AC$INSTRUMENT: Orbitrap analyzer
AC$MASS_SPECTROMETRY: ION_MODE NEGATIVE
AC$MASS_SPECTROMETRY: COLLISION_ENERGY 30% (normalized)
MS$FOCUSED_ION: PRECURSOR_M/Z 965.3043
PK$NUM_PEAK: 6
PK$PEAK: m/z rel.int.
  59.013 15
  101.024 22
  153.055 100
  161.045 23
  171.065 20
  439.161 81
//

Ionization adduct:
[M+Cl]-
MolecularFormula:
C42H58O23
What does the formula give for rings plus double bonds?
14
Is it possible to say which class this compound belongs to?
Organic oxygen compounds > Organooxygen compounds
Functional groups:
ester; alcohol; glycoside; benzene ring
Can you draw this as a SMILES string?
CC(=O)OCC1OC(OC(CC(=O)OCc2ccc(OC3OC(CO)C(O)C(O)C3O)cc2)(CC(C)C)C(=O)OCc2ccc(OC3OC(CO)C(O)C(O)C3O)cc2)C(O)C(O)C1O
Assigned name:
Gymnoside III
Most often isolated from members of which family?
Orchidaceae
